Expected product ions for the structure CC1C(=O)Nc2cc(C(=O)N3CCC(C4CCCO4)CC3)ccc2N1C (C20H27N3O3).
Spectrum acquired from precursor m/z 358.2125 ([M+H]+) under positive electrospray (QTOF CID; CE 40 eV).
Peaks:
m/z,RA,Annotation
160.0633,14,C9H8N2O+
175.0869,10,C10H11N2O+
203.0820,100,C11H11N2O2+
